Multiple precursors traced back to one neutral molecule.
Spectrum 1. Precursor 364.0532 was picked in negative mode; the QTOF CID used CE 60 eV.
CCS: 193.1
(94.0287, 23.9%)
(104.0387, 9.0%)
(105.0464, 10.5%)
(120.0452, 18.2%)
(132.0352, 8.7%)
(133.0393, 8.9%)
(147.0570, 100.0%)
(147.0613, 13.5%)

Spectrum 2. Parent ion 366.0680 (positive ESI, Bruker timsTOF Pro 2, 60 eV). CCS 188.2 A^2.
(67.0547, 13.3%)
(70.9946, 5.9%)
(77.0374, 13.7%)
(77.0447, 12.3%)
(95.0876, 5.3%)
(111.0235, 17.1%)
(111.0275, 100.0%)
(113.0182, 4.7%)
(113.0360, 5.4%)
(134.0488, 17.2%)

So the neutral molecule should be 365.0605 from 364.0532 as [M-H]-; 365.0607 from 366.0680 as [M+H]+.
formula: C16H16ClN3O3S
fragments: from the [M-H]- precursor, 147.0570 C8H7N2O-, 133.0393 C7H5N2O-, 120.0452 C7H6NO-, 105.0464 C6H5N2-, 104.0387 C6H4N2-
smiles: CC(=O)Nc1ccc(NC(=O)C(=O)NC(C)c2cccs2)cc1Cl
